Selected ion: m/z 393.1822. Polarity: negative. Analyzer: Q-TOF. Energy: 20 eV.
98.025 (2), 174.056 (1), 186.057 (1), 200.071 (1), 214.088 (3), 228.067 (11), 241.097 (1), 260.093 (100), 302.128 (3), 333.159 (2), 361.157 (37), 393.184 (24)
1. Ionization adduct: [M-H]-
2. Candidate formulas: C23H26N2O4 (+0.6 ppm), C16H32ClN4O3P (-1.5 ppm), C10H29Cl2FN10O (+2.0 ppm), C21H23FN6O (-5.7 ppm), C13H27ClF4N6O (+6.0 ppm); 90 CHNOPSFCl formulas within 10 ppm
3. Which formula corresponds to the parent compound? C23H26N2O4
4. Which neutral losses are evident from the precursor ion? CH4O (methanol) to 361.157
5. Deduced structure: C1C(=O)N(c2cccc(C)c2C)CC1C(=O)NC(Cc1ccccc1)C(=O)OC
